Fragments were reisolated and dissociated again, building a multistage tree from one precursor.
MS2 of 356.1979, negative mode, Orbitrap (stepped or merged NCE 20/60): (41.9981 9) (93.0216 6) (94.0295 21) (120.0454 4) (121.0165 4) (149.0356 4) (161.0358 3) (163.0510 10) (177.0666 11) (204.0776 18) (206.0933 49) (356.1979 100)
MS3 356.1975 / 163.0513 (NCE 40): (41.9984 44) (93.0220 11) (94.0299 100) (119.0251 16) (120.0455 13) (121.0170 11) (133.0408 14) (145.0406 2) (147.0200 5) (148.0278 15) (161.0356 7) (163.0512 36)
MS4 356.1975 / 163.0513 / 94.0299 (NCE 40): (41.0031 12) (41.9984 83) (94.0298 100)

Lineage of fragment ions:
C20H26N3O3-, minus C12H19NO gives C8H7N2O2-, minus C3H3NO gives C5H4NO-
Adduct: [M-H]-
Formula: C20H27N3O3
Smiles: O=C(c1ccc(=O)[nH]c1)N1CCN(C(=O)C2CC2C2CCCCC2)CC1
